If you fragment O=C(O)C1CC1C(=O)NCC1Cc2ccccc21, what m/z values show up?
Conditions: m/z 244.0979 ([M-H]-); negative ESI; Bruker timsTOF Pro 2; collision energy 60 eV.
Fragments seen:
DOMINANT (> 30 %):
115.055 [C9H7-]
INTERMEDIATE (5–30 %):
155.085 116.050 [C8H6N-] 108.046 [C6H6NO-] 94.030 [C5H4NO-] 84.046 [C4H6NO-]
MINOR (≤ 5 %):
139.057
Ion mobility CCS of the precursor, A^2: 170.1
